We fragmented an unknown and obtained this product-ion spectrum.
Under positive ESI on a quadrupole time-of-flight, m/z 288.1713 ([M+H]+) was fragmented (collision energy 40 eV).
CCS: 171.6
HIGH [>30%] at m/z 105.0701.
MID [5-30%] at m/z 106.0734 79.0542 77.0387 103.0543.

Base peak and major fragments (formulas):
105.0701 C8H9+; 103.0543 C8H7+; 79.0542 C6H7+; 77.0387 C6H5+
Formula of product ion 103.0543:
C8H7+
What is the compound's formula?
C16H21N3O2
RDBE:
8
SMILES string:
Cc1ccc(CN(C)C(C)C(=O)Nc2cc(C)no2)cc1
